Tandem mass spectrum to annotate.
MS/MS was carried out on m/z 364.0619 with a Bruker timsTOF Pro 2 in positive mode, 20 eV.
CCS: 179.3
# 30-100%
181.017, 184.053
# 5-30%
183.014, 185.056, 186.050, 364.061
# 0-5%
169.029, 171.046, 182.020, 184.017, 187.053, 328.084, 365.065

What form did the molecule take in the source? [M+H]+. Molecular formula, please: C17H15Cl2N3O2. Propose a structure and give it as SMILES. COc1cc(Cl)c(C)cc1NCc1nnc(-c2ccccc2Cl)o1.
